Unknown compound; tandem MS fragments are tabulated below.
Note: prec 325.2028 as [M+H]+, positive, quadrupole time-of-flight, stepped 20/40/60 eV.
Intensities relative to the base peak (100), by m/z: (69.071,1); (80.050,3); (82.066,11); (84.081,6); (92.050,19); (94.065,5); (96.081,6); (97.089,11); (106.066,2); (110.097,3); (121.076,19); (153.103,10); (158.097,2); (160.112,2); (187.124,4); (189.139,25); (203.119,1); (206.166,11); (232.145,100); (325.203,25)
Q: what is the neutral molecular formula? C19H24N4O
Please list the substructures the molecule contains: tertiary amine; urea; benzene ring; pyridine; piperidine
Compound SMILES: CC1CN(Cc2ccccn2)CCC1NC(=O)Nc1ccccc1
